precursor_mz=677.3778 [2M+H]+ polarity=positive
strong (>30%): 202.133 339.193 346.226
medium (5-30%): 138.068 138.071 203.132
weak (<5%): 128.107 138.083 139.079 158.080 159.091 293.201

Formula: C18H22N6O
Smiles: Cc1n[nH]c(C)c1NC(=O)N1CCC(c2c[nH]c3ncccc23)CC1
Instrument: Bruker timsTOF Pro 2
Collision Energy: 40 eV
Ccs: 255.1
